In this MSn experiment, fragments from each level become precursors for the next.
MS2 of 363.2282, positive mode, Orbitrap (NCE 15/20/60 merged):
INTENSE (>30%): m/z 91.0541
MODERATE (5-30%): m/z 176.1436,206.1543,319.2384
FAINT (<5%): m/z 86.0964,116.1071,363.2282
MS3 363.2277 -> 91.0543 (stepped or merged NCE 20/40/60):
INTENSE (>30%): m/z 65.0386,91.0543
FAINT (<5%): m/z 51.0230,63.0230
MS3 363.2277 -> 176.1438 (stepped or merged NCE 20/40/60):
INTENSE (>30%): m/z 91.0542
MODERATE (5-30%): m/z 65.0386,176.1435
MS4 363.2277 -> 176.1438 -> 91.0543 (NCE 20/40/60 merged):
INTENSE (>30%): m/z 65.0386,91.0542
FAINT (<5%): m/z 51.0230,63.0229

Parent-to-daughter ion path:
C20H31N2O4+ -(C13H24N2O4)-> C7H7+
C20H31N2O4+ -(C8H13NO4)-> C12H18N+ -(C5H11N)-> C7H7+
{"adduct": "[M+H]+", "formula": "C20H30N2O4", "class": "Organic acids and derivatives > Carboxylic acids and derivatives > Amino acids, peptides, and analogues", "smiles": "CCC(C)C(NC(=O)OCc1ccccc1)C(=O)NC(C=O)CC(C)C", "name": "Z-Ile-Leu-aldehyde"}
